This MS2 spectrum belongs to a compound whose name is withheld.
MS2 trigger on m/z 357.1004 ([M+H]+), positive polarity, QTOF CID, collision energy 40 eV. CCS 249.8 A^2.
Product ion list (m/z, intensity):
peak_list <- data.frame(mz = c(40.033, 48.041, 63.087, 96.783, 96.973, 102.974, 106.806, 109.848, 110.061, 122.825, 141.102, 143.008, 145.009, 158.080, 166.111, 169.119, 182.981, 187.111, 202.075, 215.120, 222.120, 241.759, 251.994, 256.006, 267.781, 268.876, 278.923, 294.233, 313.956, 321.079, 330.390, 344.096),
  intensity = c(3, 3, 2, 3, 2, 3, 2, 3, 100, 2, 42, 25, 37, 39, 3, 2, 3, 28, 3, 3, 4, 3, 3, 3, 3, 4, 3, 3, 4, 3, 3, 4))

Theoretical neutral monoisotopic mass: 356.0939
Precursor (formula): C16H19ClFN2O4+
Peak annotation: 321.079 C16H15ClFN2O2+; 158.080 C7H12NO3+; 145.009 C9H2FO+; 141.102 C7H13N2O+
State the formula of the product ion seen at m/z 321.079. C16H15ClFN2O2+
Losses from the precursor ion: H4O2 (two waters) to 321.079
Assigned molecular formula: C16H18ClFN2O4
Rings/DBs: 8
Detected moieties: carboxylic acid, amide, benzene ring, piperidine, aryl fluoride, aryl chloride
Deduced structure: CNC(=O)C1CCC(C(=O)O)N(C(=O)Cc2ccc(Cl)c(F)c2)C1
